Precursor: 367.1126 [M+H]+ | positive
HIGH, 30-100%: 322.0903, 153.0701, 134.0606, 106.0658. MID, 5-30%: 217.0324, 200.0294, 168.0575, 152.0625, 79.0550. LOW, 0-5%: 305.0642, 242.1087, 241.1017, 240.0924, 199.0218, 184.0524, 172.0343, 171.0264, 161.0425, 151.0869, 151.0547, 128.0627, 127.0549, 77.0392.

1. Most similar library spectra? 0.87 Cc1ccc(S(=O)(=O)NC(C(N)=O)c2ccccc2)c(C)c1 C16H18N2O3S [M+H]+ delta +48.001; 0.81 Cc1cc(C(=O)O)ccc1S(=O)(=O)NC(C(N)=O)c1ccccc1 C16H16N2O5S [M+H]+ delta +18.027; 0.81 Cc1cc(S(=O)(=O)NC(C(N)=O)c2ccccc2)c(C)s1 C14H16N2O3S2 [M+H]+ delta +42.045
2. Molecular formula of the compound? C20H18N2O3S
3. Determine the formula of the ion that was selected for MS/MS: C20H19N2O3S+
4. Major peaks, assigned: 153.0701 C12H9+, 134.0606 C8H8NO+, 106.0658 C7H8N+
5. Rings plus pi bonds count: 13
6. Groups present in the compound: amide, sulfonamide, benzene ring
7. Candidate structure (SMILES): NC(=O)C(NS(=O)(=O)c1ccccc1-c1ccccc1)c1ccccc1
8. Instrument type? Bruker timsTOF Pro 2
9. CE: 20/40/60 eV combined
10. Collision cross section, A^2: 177.4
